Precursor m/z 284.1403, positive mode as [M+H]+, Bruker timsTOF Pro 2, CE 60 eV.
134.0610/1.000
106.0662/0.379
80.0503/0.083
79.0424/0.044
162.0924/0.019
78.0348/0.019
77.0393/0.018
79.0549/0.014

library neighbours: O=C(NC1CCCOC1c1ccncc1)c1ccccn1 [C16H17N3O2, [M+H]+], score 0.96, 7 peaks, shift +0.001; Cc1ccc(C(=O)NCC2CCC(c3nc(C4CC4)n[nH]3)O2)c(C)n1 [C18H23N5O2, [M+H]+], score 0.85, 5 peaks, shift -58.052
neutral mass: 283.1321
formula: C16H17N3O2
precursor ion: C16H18N3O2+
smiles: O=C(NC1CCCOC1c1ccncc1)c1ccncc1
